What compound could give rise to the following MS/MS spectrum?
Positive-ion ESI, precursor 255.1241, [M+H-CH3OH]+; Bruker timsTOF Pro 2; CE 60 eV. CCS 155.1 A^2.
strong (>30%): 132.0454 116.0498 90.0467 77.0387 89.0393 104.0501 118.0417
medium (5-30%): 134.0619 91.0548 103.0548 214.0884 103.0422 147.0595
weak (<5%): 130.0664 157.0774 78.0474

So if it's [M+H-CH3OH]+, the molecule itself is 255.1241 + 31.0189 = 286.1430 Da.
Got 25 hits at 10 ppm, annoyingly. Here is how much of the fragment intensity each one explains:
C15H18N4O2 +0.2 ppm, 99%
C12H19FN4O3 -3.8 ppm, 98%
C13H23N2O3P -5.6 ppm, 99%
Coverage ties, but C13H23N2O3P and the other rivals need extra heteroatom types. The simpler C15H18N4O2 is right (+0.2 ppm; RDBE 9).
Fragment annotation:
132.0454 C8H6NO+, loss of C6H9N3
116.0498 C8H6N+, loss of C6H9N3O
90.0467 C7H6+, loss of C7H9N4O
89.0393 C7H5+, loss of C7H10N4O
77.0387 C6H5+, loss of C8H10N4O; phenyl
The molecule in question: 2-(methoxymethyl)-N-{5H,6H,7H,8H-[1,2,4]triazolo[4,3-a]pyridin-3-yl}benzamide (C15H18N4O2), SMILES COCc1ccccc1C(=O)Nc1nnc2n1CCCC2.
